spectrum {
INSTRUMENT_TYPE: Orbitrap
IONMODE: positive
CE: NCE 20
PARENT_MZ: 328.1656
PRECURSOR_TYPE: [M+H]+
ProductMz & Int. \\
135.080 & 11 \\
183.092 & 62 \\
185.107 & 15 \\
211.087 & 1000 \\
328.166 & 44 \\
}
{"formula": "C18H21N3O3", "groups": "amide; benzene ring; pyrazole", "smiles": "O=C(NCC1COCCO1)c1cnn(-c2ccccc2)c1C1CC1"}
